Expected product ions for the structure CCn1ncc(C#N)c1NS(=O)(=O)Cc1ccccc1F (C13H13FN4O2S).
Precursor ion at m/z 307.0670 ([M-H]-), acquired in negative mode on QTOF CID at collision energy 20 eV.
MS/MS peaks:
above 30% of base peak: m/z 134.0600,307.0676 [C13H12FN4O2S-]
5-30%: m/z 119.0369 [C5H3N4-],198.0220 [C6H6N4O2S-]
below 5%: m/z 239.0933
